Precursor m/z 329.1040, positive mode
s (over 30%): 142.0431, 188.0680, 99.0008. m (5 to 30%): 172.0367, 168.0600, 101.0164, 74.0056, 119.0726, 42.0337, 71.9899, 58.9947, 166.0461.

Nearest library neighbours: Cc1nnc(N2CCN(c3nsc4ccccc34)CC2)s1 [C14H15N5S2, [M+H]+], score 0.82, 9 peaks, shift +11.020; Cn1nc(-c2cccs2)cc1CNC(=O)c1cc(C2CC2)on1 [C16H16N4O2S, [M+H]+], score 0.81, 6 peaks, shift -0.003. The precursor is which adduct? [M+H]+. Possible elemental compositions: C14H15F3N4S (-0.7 ppm), C19H12N4O2 (+2.1 ppm), C8H15ClF2N8O2 (-2.2 ppm), C13H19F3O4S (+3.4 ppm), C19H20OS2 (+3.6 ppm); 38 CHNOPSFCl formulas within 5 ppm. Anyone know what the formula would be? C14H15F3N4S. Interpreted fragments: 188.0680 C9H9F3N+; 172.0367 C8H5F3N+; 166.0461 C9H6F2N+; 142.0431 C5H8N3S+; 101.0164 C3H5N2S+; 99.0008 C3H3N2S+; 42.0337 C2H4N+. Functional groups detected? aniline nitrogen; benzene ring; piperazine; trifluoromethyl. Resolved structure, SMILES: Cc1nnc(N2CCN(c3cccc(C(F)(F)F)c3)CC2)s1. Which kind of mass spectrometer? Orbitrap ID-X. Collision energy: NCE 60.
